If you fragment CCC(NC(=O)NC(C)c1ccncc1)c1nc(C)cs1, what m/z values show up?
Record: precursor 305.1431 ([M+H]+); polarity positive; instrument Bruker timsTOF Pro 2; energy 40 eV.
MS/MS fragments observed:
# Peak m/z,rel. int.,Ion
73.0114,26,
100.0223,29,C4H6NS+
106.0657,47,C7H8N+
112.0222,102,C5H6NS+
121.0766,31,C7H9N2+
140.0534,999,C7H10NS+
149.0715,68,C8H9N2O+
CCS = 171.1
